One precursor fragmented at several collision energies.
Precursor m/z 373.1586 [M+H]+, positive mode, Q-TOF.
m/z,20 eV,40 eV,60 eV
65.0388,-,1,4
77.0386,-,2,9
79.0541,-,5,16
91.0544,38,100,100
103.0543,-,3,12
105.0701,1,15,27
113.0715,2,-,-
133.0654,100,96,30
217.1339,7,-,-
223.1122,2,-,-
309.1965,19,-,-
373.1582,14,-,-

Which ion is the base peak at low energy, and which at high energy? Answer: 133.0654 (C9H9O+) and 91.0544 (C7H7+), respectively.
Q: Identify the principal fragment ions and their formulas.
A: 133.0654 C9H9O+, 105.0701 C8H9+, 103.0543 C8H7+, 91.0544 C7H7+, 79.0541 C6H7+
Q: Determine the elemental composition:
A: C20H24N2O3S
Q: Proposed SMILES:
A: CCc1ccc(C(=O)N2CCN(S(=O)(=O)Cc3ccccc3)CC2)cc1
Q: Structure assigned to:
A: 1-(4-ethylbenzoyl)-4-phenylmethanesulfonylpiperazine
